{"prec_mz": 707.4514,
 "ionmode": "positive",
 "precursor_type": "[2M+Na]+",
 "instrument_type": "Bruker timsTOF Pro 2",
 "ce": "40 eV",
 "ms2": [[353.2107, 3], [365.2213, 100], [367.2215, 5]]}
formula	C21H30N2O2
